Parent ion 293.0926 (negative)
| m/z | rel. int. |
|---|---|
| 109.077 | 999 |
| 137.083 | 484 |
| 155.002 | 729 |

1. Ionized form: [M-H]-
2. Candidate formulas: C12H15ClN6O (+1.0 ppm), C11H15N6O2P (+1.6 ppm), C7H15ClF4N6 (+5.4 ppm); 38 CHNOPSFCl formulas within 10 ppm
3. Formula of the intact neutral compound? C12H15ClN6O
4. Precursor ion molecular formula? C12H14ClN6O-
5. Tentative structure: CCC(CC)(NC(=O)c1ccc(Cl)cn1)c1nnn[nH]1
6. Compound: 5-chloro-N-[3-(1H-1,2,3,4-tetrazol-5-yl)pentan-3-yl]pyridine-2-carboxamide
7. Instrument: Bruker timsTOF Pro 2
8. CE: 40 eV
9. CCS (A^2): 171.7
